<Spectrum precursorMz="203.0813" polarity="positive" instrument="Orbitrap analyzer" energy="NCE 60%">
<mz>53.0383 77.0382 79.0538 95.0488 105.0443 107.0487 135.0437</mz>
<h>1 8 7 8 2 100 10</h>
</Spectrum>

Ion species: [M+H]+. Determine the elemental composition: C11H10N2O2. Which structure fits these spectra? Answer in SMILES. O=C(O)c1ccc(Cn2ccnc2)cc1.
